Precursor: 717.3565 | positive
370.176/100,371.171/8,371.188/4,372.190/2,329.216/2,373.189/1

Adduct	[2M+Na]+
Neutral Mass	347.1845
Formula	C18H25N3O4
Instrument	Bruker timsTOF Pro 2
Collision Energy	20 eV
Ccs	258.0
